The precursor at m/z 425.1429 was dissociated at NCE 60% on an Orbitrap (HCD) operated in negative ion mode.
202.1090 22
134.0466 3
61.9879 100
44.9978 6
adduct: [M+HCOO]-
formula: C15H20N6O6
fragments: 61.9879 NO3-; 44.9978 CHO2-
smiles: O=[N+]([O-])OCC1OC(n2cnc3c(NC4CCCC4)ncnc32)C(O)C1O
name: Trabodenoson
